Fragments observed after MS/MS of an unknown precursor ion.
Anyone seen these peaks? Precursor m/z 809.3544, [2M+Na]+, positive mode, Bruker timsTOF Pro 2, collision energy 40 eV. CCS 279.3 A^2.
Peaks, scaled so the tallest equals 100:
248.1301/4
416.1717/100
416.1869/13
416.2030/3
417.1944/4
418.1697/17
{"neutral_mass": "393.1819", "precursor_ion": "C40H56Cl2N6NaO6+", "formula": "C20H28ClN3O3", "rdbe": "8", "groups": "amide, urea, benzene ring, aryl chloride", "smiles": "CC(=O)N1CCN(C(=O)NCCc2ccc(Cl)cc2)CCC12CCOCC2"}
